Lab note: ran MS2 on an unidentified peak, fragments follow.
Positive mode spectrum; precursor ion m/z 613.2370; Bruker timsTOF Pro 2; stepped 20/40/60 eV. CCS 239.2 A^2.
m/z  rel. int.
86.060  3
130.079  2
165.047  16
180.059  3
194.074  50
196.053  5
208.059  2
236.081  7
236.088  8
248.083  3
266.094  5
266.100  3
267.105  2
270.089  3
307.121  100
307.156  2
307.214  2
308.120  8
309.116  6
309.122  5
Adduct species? [2M+H]+
Which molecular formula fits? C16H19ClN2O2
Elucidated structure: C(=O)(C1CN(C(C)=O)C1)N1CCCC1c1ccccc1Cl
Identify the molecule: 1-{3-[2-(2-chlorophenyl)pyrrolidine-1-carbonyl]azetidin-1-yl}ethan-1-one
